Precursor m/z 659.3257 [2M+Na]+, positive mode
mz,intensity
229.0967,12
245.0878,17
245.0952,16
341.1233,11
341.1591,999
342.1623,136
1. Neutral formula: C16H22N4O3
2. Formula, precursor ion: C32H44N8NaO6+
3. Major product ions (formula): 341.1591 C16H22N4NaO3+
4. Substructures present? amide, imidazole
5. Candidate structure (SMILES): CCn1ccnc1C1OCCCC1C(=O)NCc1ncoc1C
6. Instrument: Bruker timsTOF Pro 2
7. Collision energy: 20/40/60 eV combined
8. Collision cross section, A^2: 242.0
